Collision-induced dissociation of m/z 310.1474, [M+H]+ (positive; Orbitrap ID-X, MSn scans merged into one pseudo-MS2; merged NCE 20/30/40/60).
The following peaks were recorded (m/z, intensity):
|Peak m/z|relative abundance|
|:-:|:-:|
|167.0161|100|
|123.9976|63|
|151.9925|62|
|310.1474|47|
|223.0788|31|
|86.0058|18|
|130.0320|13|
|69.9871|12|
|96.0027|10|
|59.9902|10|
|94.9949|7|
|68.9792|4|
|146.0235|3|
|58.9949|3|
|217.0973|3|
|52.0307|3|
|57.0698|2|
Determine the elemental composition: C16H23NO3S. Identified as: 4-(4-butoxy-3-methoxybenzothioyl)morpholine. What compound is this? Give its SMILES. CCCCOc1ccc(C(=S)N2CCOCC2)cc1OC.
